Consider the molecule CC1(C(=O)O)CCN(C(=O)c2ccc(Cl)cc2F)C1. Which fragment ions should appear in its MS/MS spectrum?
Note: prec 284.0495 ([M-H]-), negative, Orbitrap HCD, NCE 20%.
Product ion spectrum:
+++ (above 30% of base peak): 284.049 [C13H12ClFNO3-]; 128.991 [C6H3ClF-]; 240.059 [C12H12ClFNO-]. + (below 5%): 172.981.
